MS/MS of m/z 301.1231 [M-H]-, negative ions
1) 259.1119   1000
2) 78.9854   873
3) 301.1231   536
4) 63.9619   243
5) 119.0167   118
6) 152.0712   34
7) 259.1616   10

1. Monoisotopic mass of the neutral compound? 302.1300
2. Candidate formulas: C13H22N2O4S (+1.2 ppm), C11H24F2N2OS2 (+1.9 ppm), C16H18F4O (+3.3 ppm), C18H19FO3 (-4.8 ppm); 20 CHNOPSFCl formulas within 5 ppm
3. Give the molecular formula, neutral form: C13H22N2O4S
4. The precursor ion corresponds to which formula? C13H21N2O4S-
5. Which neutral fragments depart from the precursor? C2H2O (ketene) to 259.1119
6. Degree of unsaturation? 4
7. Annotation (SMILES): CC(=O)N1CCCCC1C(=O)NCC1(S(C)(=O)=O)CC1
8. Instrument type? Orbitrap ID-X
9. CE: stepped or merged NCE 20/30/60
